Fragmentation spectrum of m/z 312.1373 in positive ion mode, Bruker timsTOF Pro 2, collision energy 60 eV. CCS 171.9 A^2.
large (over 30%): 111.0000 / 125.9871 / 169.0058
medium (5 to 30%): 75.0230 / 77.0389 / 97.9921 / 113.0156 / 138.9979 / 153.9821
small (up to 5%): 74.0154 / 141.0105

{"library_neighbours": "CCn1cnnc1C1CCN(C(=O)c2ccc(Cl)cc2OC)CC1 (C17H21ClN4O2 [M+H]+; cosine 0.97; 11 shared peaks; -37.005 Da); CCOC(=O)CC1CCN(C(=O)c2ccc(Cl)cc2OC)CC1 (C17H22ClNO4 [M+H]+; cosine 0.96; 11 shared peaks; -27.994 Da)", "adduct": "[M+H]+", "formula": "C16H22ClNO3", "smiles": "C1(C)(C)CC(O)CCN(C(=O)c2ccc(Cl)cc2OC)C1"}
